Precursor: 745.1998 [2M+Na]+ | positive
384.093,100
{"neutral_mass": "361.1038", "formula": "C18H14F3N3O2", "rdbe": "12", "instrument": "Bruker timsTOF Pro 2", "collision_energy": "stepped 20/40/60 eV", "ccs": "254.3"}
